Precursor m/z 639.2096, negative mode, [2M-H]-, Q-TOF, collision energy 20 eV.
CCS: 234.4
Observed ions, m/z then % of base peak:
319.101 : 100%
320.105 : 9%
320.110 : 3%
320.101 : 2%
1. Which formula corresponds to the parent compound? C15H14F2N4O2
2. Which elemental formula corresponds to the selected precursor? C30H27F4N8O4-
